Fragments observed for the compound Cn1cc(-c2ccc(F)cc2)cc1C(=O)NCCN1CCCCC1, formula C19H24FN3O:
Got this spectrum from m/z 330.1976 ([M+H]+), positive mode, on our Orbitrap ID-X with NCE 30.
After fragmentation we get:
intense: 245.109. moderate: 155.118, 202.067, 330.199. faint: 86.096, 112.112, 121.065.
